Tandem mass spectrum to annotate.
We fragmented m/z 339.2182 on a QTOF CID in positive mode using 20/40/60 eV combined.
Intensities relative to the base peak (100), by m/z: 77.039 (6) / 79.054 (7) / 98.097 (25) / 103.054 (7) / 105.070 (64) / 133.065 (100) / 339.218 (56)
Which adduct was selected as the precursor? [M+H]+
Main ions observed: 133.065 C9H9O+, 105.070 C8H9+, 103.054 C8H7+, 98.097 C6H12N+, 79.054 C6H7+, 77.039 C6H5+
Which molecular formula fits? C20H26N4O
Functional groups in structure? amide; secondary amine; benzene ring; pyrimidine
Suggested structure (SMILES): Cc1cccc(C(=O)N(Cc2cncnc2)C2CCCNCC2)c1C
